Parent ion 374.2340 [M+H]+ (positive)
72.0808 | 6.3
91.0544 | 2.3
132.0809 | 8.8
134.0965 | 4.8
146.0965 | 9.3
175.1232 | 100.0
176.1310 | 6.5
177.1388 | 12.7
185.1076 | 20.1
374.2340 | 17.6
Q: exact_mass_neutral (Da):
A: 373.2266
Q: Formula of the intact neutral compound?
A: C23H27N5
Q: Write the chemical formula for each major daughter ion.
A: 185.1076 C12H13N2+, 177.1388 C11H17N2+, 175.1232 C11H15N2+, 146.0965 C10H12N+, 132.0809 C9H10N+
Q: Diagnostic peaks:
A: 91.0544 = benzyl/tropylium
Q: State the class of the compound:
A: Organoheterocyclic compounds > Azoles > Pyrazoles
Q: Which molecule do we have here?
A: SANT-1
Q: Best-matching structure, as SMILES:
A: Cc1nn(-c2ccccc2)c(C)c1C=NN1CCN(Cc2ccccc2)CC1
Q: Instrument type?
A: Orbitrap ID-X
Q: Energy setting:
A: NCE 20%
